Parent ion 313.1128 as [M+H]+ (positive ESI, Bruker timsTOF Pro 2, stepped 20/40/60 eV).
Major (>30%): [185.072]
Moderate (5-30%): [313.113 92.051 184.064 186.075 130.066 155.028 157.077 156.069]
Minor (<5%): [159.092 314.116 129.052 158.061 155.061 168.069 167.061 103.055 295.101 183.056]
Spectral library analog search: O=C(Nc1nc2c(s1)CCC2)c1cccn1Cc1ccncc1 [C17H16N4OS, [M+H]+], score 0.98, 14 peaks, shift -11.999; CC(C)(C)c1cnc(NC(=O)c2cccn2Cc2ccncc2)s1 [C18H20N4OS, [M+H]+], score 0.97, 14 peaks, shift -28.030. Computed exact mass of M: 312.1045. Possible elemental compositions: C14H21N2O2PS (-2.0 ppm), C16H16N4OS (+3.3 ppm), C20H18ClF (-8.3 ppm), C14H26Cl2OS (-8.4 ppm), C8H15ClF2N8O (+9.6 ppm); 50 CHNOPSFCl formulas within 10 ppm. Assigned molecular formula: C16H16N4OS. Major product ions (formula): 185.072 C11H9N2O+, 184.064 C11H8N2O+, 157.077 C10H9N2+, 155.028 C6H7N2OS+, 92.051 C6H6N+. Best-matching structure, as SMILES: CCc1cnc(NC(=O)c2cccn2Cc2ccncc2)s1.
